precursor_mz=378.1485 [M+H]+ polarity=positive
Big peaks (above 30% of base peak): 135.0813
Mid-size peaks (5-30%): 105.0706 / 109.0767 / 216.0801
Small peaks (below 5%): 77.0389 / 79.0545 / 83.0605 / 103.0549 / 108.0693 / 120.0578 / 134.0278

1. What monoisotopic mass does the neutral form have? 377.1409
2. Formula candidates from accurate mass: C18H23N3O4S (+0.8 ppm), C15H27ClF3NO2S (+2.4 ppm), C10H27N5O6S2 (+2.5 ppm), C21H22F3NS (-3.4 ppm), C16H26ClFN3O2P (-6.1 ppm); 96 CHNOPSFCl formulas within 10 ppm
3. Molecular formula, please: C18H23N3O4S
4. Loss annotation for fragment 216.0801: C10H10O2
5. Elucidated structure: COc1cccc(C(C)C(=O)N2CCS(=O)(=O)CC2c2cnn(C)c2)c1
6. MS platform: Bruker timsTOF Pro 2
7. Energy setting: 40 eV
8. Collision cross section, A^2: 192.2
